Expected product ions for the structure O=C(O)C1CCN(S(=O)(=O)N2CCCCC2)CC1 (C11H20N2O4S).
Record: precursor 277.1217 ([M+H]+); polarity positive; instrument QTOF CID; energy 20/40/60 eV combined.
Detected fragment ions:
<pre>
277.122	0.84 (C11H21N2O4S+)
259.112	0.98 (C11H19N2O3S+)
231.117	1.00 (C10H19N2O2S+)
192.033	0.04 (C6H10NO4S+)
177.070	0.19 (C6H13N2O2S+)
164.038	0.29 (C5H10NO3S+)
148.043	0.25 (C5H10NO2S+)
128.071	0.05 (C6H10NO2+)
112.076	0.16 (C6H10NO+)
86.097	0.06 (C5H12N+)
84.082	0.54 (C5H10N+)
82.066	0.10 (C5H8N+)
</pre>
